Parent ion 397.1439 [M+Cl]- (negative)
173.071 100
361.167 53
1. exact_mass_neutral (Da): 362.1743
2. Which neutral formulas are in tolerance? C21H22N4O2 (+0.6 ppm), C15H28Cl2N6 (-2.1 ppm), C11H23FN10OS (-4.4 ppm); 34 CHNOPSFCl formulas within 5 ppm
3. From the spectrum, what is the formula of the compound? C21H22N4O2
4. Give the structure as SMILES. Cn1c(=O)ccc2ccc(NC(=O)NCCN3CCc4ccccc43)cc21
5. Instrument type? Orbitrap ID-X
6. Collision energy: NCE 20/30/60 merged
